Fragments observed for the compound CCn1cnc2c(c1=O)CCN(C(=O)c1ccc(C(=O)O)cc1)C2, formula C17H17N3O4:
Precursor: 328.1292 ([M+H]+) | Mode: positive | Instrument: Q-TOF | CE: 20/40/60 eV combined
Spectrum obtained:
65.039 : 31
80.050 : 22
93.034 : 30 C6H5O+
95.061 : 26 C5H7N2+
98.060 : 22
107.061 : 27 C6H7N2+
121.029 : 213 C7H5O2+
123.056 : 27 C6H7N2O+
149.024 : 767 C8H5O3+
300.098 : 81 C15H14N3O4+
328.130 : 999 C17H18N3O4+
